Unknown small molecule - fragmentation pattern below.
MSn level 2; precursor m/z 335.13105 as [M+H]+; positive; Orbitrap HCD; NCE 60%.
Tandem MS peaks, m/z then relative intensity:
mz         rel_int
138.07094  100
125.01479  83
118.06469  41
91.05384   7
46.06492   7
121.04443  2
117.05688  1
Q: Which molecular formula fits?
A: C18H20ClFN2O
Q: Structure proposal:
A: Clc1ccc(CC(=O)NCC(c2ccc(F)cc2)N(C)C)cc1
